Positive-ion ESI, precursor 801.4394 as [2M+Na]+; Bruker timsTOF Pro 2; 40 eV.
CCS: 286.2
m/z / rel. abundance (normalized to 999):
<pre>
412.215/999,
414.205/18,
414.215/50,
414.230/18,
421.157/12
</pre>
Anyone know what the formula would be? C20H31N5OS.
